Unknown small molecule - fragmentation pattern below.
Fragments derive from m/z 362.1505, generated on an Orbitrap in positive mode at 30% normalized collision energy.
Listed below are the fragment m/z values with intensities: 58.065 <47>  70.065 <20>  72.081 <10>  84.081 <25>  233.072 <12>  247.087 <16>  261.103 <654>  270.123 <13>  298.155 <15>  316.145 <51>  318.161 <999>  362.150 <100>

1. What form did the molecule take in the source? [M+H]+
2. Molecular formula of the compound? C18H20FN3O4
3. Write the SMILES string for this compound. CC1COc2c(N3CCN(C)CC3)c(F)cc3c(=O)c(C(=O)O)cn1c23
4. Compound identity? Levofloxacin
